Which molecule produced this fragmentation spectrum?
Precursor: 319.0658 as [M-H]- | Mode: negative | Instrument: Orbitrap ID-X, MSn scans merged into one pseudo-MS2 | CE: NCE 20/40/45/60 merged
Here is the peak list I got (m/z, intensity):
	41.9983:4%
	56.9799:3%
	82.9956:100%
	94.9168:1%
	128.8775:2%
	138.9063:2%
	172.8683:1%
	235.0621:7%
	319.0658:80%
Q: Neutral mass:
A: 320.0732
Q: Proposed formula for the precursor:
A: C17H11N4OS-
Q: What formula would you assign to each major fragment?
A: 235.0621 C13H7N4O-, 82.9956 C4H3S-, 41.9983 CNO-
Q: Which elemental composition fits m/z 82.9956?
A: C4H3S-
Q: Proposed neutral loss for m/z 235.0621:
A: C4H4S
Q: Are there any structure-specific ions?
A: 41.9983 = cyanate
Q: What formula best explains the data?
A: C17H12N4OS
Q: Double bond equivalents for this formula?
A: 14
Q: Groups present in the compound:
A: amide, benzene ring, thiophene
Q: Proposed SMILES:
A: O=C(Nc1ccc2nn(-c3ccccc3)nc2c1)c1cccs1
